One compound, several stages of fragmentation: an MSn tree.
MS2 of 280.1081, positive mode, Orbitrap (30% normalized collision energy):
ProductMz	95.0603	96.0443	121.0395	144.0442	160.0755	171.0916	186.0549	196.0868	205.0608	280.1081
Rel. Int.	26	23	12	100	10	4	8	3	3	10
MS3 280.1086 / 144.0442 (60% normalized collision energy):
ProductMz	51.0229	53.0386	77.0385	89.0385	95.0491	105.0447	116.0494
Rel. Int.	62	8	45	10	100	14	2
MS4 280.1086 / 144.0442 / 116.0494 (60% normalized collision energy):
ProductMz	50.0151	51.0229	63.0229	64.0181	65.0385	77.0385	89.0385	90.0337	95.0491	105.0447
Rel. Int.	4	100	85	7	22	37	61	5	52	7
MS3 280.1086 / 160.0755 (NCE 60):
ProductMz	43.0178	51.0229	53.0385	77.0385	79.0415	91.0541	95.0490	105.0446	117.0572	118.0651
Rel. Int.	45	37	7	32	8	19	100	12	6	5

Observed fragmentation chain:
C16H14N3O2+, minus C7H8N2O gives C9H6NO+, minus CO gives C8H6N+
C16H14N3O2+, minus C6H4N2O gives C10H10NO+
ADDUCT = [M+H]+
FORMULA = C16H13N3O2
SMILES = Cc1onc(-c2ccccc2)c1C(=O)Nc1ccncc1
NAME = 5-methyl-3-phenyl-N-(pyridin-4-yl)-1,2-oxazole-4-carboxamide
